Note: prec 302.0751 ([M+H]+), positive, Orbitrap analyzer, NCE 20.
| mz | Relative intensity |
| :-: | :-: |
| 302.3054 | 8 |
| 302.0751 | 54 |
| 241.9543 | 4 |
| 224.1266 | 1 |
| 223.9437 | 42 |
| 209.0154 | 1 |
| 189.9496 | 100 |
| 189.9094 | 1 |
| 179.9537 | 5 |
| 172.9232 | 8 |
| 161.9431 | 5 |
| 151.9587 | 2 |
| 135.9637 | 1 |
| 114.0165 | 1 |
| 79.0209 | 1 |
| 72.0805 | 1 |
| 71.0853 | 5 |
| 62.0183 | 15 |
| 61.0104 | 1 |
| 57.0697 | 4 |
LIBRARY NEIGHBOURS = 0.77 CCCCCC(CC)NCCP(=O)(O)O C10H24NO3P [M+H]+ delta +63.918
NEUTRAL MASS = 301.0677
FORMULA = C13H20BrNO2
FRAGMENTS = 189.9496 C5H5BrNO2+, 172.9232 C5H2BrO2+, 71.0853 C5H11+
SMILES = CC(C)CCCC(C)NC(=O)c1ccc(Br)o1
NAME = 5-bromo-N-(6-methylheptan-2-yl)furan-2-carboxamide
